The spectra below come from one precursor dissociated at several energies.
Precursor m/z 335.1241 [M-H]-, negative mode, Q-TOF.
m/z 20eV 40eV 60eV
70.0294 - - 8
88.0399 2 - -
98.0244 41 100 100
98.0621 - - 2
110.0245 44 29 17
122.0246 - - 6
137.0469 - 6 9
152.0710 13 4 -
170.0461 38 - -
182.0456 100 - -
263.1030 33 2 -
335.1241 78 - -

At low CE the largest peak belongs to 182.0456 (C8H8NO4-); by high CE, 98.0244 (C4H4NO2-) is largest.
Question: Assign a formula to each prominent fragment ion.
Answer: 263.1030 C13H15N2O4-; 182.0456 C8H8NO4-; 170.0461 C7H8NO4-; 152.0710 C8H10NO2-; 110.0245 C5H4NO2-; 98.0244 C4H4NO2-
Question: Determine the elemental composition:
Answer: C16H20N2O6
Question: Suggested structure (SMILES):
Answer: N1(c2cc(OC)cc(OC)c2)CC(C(=O)NCCC(=O)O)CC1=O
